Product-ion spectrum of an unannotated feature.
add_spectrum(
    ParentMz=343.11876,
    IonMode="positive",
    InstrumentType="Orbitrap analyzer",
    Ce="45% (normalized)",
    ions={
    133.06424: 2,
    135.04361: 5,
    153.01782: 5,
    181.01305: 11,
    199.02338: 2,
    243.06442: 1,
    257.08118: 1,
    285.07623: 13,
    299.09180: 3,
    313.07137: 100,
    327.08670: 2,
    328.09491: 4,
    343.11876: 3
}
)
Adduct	[M+H]+
Formula	C19H18O6
Smiles	COc1ccc(-c2cc(=O)c3c(OC)cc(OC)c(OC)c3o2)cc1
Name	6-Demethoxytangeretin
